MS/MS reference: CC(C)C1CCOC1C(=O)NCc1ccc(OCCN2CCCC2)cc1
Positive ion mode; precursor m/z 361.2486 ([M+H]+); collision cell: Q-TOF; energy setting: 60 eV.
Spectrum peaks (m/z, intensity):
strong (>30%): 70.0660 [C4H8N+] 98.0969 [C6H12N+]
medium (5-30%): 96.0811 [C6H10N+] 133.0653 [C9H9O+]
weak (<5%): 79.0550 [C6H7+] 83.0862 [C6H11+] 105.0708 [C8H9+]
